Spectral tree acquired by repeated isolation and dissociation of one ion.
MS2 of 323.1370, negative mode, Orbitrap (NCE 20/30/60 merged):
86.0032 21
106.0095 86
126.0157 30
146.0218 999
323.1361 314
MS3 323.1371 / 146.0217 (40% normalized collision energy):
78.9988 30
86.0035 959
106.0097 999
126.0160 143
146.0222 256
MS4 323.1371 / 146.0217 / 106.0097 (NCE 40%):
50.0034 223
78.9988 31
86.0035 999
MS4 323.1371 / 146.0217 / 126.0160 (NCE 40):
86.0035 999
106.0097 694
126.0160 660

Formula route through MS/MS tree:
C17H18F3N2O-, minus C11H15NO gives C6H3F3N-, minus F2H2 gives C6HFN-
C17H18F3N2O-, minus C11H15NO gives C6H3F3N-, minus FH gives C6H2F2N-
Adduct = [M-H]-
Formula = C17H19F3N2O
Smiles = C12CC3CC(C1)CC(NC(=O)Nc1ccc(F)c(F)c1F)(C3)C2
